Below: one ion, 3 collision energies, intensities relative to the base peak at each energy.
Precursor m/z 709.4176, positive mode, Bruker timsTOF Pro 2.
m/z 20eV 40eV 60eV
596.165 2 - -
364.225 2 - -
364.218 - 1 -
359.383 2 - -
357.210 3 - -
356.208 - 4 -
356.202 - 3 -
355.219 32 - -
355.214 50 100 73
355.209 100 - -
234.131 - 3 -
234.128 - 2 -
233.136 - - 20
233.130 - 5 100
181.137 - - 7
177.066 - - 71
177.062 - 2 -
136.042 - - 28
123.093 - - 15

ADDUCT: [2M+H]+
FORMULA: C20H26N4O2
SMILES: C1CC(N(C)Cc2ccccn2)CCN(C(=O)c2cc(C)nc(O)c2)C1
NAME: 6-methyl-4-(4-{methyl[(pyridin-2-yl)methyl]amino}azepane-1-carbonyl)pyridin-2-ol
